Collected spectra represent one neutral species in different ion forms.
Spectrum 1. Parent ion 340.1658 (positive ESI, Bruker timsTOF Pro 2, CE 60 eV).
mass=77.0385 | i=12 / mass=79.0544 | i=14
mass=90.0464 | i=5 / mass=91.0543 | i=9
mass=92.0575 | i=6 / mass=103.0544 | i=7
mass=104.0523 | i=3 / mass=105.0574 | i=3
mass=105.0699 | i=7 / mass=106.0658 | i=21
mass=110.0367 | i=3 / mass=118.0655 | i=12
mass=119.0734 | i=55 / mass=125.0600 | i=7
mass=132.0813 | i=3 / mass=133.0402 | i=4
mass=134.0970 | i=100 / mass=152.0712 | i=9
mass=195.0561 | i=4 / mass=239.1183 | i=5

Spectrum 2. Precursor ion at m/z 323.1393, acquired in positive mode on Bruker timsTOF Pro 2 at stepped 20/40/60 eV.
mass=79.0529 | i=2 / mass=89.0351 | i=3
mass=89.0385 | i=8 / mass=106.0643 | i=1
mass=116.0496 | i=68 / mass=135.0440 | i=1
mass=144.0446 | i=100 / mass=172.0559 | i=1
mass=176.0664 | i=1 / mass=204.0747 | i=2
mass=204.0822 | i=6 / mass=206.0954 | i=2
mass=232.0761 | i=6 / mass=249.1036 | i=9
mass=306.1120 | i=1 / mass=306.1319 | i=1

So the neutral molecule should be 322.1320 from 340.1658 as [M+NH4]+, 322.1320 from 323.1393 as [M+H]+.
Q: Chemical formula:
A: C19H18N2O3
Q: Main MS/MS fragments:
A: from the [M+H]+ precursor, 249.1036 C16H13N2O+, 232.0761 C16H10NO+, 144.0446 C9H6NO+, 116.0496 C8H6N+, 89.0385 C7H5+
Q: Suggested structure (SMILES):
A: CCOC(=O)C(NC(=O)c1cccc2cc[nH]c12)c1ccccc1
